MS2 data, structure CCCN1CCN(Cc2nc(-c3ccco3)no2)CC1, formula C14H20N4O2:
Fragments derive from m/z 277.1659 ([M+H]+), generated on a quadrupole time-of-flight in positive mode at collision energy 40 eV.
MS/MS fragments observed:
strong (>30%): 70.0652 98.0969 141.1391
medium (5-30%): 97.0761 98.0844 112.1002
weak (<5%): 84.0808 126.1162
Ion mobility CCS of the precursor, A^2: 159.8
